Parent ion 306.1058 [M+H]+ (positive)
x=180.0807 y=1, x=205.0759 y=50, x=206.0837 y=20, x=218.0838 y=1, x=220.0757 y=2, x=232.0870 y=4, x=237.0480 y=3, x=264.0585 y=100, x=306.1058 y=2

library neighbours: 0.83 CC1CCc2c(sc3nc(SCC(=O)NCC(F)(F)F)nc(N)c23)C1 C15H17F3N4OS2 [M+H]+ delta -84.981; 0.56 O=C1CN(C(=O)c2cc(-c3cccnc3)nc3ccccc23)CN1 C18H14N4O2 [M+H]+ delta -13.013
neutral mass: 305.0987
formula: C18H15N3S
fragments: 264.0585 C15H10N3S+; 232.0870 C15H10N3+
smiles: CCCSc1nnc2c3ccccc3c3ccccc3c2n1
instrument: Orbitrap ID-X
collision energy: NCE 45
